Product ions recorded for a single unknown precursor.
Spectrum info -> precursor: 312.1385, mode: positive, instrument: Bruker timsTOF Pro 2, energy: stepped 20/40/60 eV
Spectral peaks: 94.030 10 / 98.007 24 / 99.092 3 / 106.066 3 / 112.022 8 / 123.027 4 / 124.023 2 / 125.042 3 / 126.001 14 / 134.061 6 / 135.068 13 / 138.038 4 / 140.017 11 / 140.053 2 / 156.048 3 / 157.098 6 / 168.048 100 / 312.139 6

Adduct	[M+H]+
Fragments	168.048 C8H10NOS+; 157.098 C7H13N2O2+; 140.017 C6H6NOS+; 138.038 C7H8NS+; 126.001 C5H4NOS+; 112.022 C5H6NS+; 98.007 C4H4NS+; 94.030 C5H4NO+
Formula	C14H21N3O3S
Rdbe	6
Groups	amide, alcohol, tertiary amine, piperazine, thiazole
Smiles	O=C(CO)N1CCN(Cc2cnc(C3CCCO3)s2)CC1
